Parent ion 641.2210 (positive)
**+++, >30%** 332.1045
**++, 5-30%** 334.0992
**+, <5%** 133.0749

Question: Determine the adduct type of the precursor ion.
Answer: [2M+Na]+
Question: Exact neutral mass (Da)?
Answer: 309.1147
Question: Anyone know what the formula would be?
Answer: C14H19N3O3S
Question: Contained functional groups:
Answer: phenol; aniline nitrogen; sulfonamide; benzene ring; imidazole
Question: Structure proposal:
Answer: CCn1cc(S(=O)(=O)Nc2ccc(C)c(O)c2C)nc1C
Question: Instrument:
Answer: Bruker timsTOF Pro 2
Question: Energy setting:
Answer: 40 eV
Question: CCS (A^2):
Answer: 239.4
